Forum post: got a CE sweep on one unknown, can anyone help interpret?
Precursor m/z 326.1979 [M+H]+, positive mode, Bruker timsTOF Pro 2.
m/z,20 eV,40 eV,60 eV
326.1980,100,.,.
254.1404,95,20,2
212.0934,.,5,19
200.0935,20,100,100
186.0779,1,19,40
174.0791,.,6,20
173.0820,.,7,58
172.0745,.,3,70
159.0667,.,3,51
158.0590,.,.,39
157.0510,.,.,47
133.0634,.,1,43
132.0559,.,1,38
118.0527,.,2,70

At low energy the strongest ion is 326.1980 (C18H24N5O+), but at high energy 200.0935 (C10H10N5+) outgrows it.
- Proposed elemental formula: C18H23N5O
- Compound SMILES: n1ccncc1-c1ccnc(N2CCCC(OC3CCC3)CC2)n1
